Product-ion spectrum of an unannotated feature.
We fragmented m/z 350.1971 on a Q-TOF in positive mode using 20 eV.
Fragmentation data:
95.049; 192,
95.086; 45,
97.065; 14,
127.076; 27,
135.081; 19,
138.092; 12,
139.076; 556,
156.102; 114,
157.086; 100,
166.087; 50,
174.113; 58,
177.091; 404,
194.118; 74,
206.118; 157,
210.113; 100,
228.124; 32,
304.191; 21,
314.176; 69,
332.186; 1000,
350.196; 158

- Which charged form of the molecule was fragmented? [M+H]+
- Anyone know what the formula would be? C19H27NO5
- Which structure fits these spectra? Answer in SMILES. Cc1cccc(OCCC(=O)NCC(C(=O)O)C2CCOCC2)c1C
